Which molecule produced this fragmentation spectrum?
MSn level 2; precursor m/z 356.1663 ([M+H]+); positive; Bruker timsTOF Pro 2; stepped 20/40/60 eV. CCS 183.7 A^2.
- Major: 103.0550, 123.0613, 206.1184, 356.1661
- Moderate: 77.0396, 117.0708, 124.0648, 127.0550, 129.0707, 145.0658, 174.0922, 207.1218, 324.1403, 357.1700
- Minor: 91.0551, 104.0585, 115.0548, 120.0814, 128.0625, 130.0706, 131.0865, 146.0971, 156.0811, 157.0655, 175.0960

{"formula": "C21H22FNO3", "groups": "ester, amide, methoxy, benzene ring, pyrrolidine, aryl fluoride", "smiles": "COC(=O)C1CN(C(=O)C(C)c2cccc(F)c2)CC1c1ccccc1"}
